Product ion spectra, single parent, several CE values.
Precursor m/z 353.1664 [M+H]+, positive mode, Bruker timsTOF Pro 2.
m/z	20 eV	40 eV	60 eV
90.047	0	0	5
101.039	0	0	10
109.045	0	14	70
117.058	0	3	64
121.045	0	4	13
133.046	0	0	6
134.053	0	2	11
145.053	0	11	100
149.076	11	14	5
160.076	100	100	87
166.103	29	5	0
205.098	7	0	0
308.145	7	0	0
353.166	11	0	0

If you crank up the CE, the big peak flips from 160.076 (C10H10NO+) to 145.053 (C9H7NO+).
Q: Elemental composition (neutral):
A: C21H21FN2O2
Q: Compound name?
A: N-{[1-(3-fluorophenyl)cyclopropyl]methyl}-2-(5-methoxy-1H-indol-3-yl)acetamide
Q: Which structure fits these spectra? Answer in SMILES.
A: COc1ccc2[nH]cc(CC(=O)NCC3(c4cccc(F)c4)CC3)c2c1
